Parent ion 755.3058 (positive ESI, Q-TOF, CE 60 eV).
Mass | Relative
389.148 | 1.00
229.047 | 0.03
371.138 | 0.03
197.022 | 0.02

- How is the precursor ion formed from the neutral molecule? [2M+Na]+
- what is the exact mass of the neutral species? 366.1580
- Molecular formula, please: C21H22N2O4
- Fragmentation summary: 389.148 C21H22N2NaO4+
- Structural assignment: COCc1c(C(=O)N(C)CC(=O)Nc2ccc(C)cc2)oc2ccccc12
